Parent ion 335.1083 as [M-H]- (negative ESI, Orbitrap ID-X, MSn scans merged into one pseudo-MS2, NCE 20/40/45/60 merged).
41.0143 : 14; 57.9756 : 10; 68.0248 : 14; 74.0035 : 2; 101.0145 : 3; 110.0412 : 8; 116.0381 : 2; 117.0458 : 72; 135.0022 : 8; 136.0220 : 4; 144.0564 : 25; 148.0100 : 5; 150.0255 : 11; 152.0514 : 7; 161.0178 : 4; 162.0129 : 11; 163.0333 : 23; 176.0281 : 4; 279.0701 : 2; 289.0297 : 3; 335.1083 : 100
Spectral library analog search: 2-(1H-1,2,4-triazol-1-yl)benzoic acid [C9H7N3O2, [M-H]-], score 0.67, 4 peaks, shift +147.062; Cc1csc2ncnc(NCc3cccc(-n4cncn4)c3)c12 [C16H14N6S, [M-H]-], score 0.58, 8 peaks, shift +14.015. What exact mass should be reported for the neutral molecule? 336.1157. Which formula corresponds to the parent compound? C17H16N6S. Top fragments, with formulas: 163.0333 C8H7N2S-, 144.0564 C8H6N3-, 68.0248 C2H2N3-. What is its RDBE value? 13. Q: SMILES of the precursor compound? CCc1cc2c(NCc3ccc(-n4cncn4)cc3)ncnc2s1.
